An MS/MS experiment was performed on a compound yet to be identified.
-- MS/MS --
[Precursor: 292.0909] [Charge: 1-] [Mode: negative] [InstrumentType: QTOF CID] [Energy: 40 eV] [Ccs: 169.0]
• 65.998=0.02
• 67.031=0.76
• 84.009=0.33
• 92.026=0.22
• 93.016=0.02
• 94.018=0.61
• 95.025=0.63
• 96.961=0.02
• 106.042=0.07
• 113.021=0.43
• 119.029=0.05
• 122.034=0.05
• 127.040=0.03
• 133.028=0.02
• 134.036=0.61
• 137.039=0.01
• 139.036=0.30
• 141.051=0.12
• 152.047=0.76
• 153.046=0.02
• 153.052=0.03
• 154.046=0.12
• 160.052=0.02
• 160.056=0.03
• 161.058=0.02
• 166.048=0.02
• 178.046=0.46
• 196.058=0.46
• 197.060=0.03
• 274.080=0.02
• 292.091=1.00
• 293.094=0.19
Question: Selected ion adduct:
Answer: [M-H]-
Question: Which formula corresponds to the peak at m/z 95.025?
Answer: C4H3N2O-
Question: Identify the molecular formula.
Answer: C14H13F2N3O2
Question: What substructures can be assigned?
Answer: amide; alcohol; benzene ring; pyrrolidine; pyrazole; aryl fluoride
Question: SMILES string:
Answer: C1C(O)CC(c2ccc(F)c(F)c2)N1C(=O)c1cn[nH]c1
Question: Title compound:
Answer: 5-(3,4-difluorophenyl)-1-(1H-pyrazole-4-carbonyl)pyrrolidin-3-ol
